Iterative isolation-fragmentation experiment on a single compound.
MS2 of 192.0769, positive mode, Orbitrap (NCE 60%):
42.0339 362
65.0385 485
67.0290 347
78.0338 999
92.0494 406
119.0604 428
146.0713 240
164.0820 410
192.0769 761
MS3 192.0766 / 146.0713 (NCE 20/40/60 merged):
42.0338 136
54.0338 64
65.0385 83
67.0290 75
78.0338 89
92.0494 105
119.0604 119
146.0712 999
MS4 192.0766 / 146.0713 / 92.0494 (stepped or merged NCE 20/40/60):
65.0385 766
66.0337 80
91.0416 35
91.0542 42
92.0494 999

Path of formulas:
C9H10N3O2+, minus CH2O2 gives C8H8N3+, minus C2H2N2 gives C6H6N+
- Give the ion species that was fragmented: [M+H]+
- Which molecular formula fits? C9H9N3O2
- Inferred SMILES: Cc1cc(C)n2ncc(C(=O)O)c2n1
